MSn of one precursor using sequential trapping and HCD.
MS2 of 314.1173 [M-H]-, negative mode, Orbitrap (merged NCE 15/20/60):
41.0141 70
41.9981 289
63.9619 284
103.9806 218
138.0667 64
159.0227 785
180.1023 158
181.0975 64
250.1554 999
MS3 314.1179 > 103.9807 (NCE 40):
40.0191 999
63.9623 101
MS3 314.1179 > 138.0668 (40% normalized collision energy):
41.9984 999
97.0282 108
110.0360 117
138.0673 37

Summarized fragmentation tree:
C13H20N3O4S- -(C11H18N2O2)-> C2H2NO2S-
Formula	C13H21N3O4S
Smiles	O=S(=O)(Cc1noc(C2(O)CCC(C)CC2)n1)NC1CC1
